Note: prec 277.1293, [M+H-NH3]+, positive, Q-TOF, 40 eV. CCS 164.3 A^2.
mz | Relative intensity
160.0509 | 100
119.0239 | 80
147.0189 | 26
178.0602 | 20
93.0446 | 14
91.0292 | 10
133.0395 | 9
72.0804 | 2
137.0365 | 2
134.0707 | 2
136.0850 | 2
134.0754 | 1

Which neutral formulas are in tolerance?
C13H19N5O3 (-0.7 ppm), C13H27NO2S2 (+0.9 ppm), C11H24N3O4P (-6.4 ppm); 13 CHNOPSFCl formulas within 10 ppm
Which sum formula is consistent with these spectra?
C13H19N5O3
Elucidated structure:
CNC(=O)c1cccc(NC(=O)NCC(C)(C)C(N)=O)n1
